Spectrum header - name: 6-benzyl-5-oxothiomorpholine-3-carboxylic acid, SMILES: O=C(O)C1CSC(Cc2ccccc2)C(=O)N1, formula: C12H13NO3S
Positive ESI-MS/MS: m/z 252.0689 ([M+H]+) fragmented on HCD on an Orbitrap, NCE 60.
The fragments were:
58.9947 29
74.0055 5
87.0133 4
91.0538 100
103.0538 20
119.0725 5
120.0804 25
135.0259 57
